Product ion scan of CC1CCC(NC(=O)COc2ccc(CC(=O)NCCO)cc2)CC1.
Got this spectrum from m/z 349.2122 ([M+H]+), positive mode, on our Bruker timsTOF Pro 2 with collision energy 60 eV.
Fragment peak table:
strong (>30%): 107.050 [C7H7O+]
medium (5-30%): 77.040 [C6H5+] 91.055 [C7H7+] 95.087 [C7H11+] 97.102 [C7H13+] 119.050 [C8H7O+] 126.128 [C8H16N+] 147.044 [C9H7O2+]
